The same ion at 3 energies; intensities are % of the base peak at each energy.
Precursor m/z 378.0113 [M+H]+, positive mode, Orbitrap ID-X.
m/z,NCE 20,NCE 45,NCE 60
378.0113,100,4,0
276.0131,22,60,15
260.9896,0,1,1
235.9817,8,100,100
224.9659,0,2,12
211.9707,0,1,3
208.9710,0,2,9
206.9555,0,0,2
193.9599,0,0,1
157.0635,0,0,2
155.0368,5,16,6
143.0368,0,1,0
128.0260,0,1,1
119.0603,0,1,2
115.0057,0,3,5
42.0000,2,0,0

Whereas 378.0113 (C15H14BrClN5+) is the most intense fragment under gentle conditions, 235.9817 (C9H7BrN3+) prevails under harsh ones.
FRAGMENTS: 276.0131 C12H11BrN3+; 235.9817 C9H7BrN3+; 155.0368 C7H8ClN2+
FORMULA: C15H13BrClN5
SMILES: Clc1cnn(CC2CN(c3ncc4cc(Br)ccc4n3)C2)c1
NAME: 6-bromo-2-{3-[(4-chloro-1H-pyrazol-1-yl)methyl]azetidin-1-yl}quinazoline
